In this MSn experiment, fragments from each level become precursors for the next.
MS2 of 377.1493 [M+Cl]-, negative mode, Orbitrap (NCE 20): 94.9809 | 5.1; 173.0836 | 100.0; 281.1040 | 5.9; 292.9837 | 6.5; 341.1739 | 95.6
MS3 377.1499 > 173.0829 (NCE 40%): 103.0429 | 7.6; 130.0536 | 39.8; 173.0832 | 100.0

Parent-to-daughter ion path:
C17H22ClN6O2- -(C8H13ClN2O2)-> C9H9N4-
formula: C17H22N6O2
smiles: C1CCN(CC(C)NC(=O)Nc2cccc(-c3n[nH]c(C)n3)c2)C1=O
